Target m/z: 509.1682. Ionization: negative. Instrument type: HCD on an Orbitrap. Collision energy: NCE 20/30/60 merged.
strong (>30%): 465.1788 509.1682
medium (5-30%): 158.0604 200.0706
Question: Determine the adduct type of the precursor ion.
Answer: [M-H]-
Question: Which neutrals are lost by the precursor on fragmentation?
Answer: CO2 (carbon dioxide) to 465.1788
Question: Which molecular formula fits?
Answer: C28H25F3N2O4
Question: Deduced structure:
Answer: COc1ccc2nccc(C(=O)CCC3CCN(CC#Cc4cc(F)cc(F)c4F)CC3C(=O)O)c2c1
